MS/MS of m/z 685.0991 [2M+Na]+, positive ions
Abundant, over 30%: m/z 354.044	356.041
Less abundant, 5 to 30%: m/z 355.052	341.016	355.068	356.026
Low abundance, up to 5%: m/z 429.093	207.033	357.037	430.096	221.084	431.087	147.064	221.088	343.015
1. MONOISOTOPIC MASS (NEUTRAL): 331.0546
2. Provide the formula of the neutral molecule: C16H14ClN3OS
3. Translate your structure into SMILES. O=C(Cc1cn2ccsc2n1)NC1(c2ccc(Cl)cc2)CC1
4. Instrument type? Bruker timsTOF Pro 2
5. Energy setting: 40 eV
6. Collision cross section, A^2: 240.6
